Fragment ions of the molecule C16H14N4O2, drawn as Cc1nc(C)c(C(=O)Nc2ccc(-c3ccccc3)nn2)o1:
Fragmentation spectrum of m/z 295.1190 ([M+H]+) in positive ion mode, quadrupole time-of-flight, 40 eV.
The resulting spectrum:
- (68.0496, 341)
- (77.0385, 77)
- (96.0446, 999)
- (98.0602, 72)
- (124.0396, 266)
- (128.0495, 24)
- (155.0611, 111)
- (172.0877, 146)
- (173.0717, 199)
- (198.0673, 175)
- (198.1035, 23)
- (224.1060, 21)
